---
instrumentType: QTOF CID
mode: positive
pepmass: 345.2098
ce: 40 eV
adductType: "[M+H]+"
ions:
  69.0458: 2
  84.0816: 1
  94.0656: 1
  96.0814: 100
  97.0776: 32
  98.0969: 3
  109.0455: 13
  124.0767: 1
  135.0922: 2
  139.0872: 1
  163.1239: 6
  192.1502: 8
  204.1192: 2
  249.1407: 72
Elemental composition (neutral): C19H25FN4O
Molecular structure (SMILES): CCn1ccnc1C1CCCCN1CC(=O)NCc1ccc(F)cc1
State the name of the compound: 2-[2-(1-ethyl-1H-imidazol-2-yl)piperidin-1-yl]-N-[(4-fluorophenyl)methyl]acetamide
